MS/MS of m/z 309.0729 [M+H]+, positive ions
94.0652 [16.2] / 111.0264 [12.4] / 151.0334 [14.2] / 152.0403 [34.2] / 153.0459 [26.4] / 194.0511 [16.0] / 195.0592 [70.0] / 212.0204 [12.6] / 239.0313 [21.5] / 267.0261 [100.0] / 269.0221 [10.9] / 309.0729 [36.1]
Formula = C14H16N2O2S2
Precursor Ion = C14H17N2O2S2+
Groups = amide, thioether, furan, thiazole
Smiles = C=CCSCC(=O)Nc1nc(-c2cc(C)oc2C)cs1
Instrument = Bruker timsTOF Pro 2
Collision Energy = stepped 20/40/60 eV
Ccs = 172.3
